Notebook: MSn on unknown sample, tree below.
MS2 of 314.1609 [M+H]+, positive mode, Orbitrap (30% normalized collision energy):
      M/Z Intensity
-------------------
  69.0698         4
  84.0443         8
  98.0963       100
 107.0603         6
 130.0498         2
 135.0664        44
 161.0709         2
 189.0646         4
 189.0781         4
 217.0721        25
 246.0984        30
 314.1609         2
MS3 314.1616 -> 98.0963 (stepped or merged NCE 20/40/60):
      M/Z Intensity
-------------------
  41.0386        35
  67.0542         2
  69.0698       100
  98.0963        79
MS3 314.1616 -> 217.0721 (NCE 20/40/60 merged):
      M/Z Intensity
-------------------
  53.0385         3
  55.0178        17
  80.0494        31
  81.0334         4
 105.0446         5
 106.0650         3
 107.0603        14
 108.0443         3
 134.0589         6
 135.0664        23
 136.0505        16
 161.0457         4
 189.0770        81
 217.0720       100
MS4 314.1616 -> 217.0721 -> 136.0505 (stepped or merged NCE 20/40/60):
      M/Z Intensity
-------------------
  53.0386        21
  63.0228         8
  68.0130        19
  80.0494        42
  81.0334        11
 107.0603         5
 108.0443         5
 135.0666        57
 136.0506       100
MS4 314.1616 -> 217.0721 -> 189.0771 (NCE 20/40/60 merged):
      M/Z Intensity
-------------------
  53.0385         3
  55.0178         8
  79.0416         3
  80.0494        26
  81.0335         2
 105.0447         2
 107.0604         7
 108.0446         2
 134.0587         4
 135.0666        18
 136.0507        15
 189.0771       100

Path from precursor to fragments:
C16H20N5O2+ -(C10H8N4O2)-> C6H12N+
C16H20N5O2+ -(C6H11N)-> C10H9N4O2+ -(CO)-> C9H9N4O+
Neutral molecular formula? C16H19N5O2. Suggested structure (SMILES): O=C(Nc1ccc2n[nH]nc2c1)C1CC(=O)N(C2CCCC2)C1.
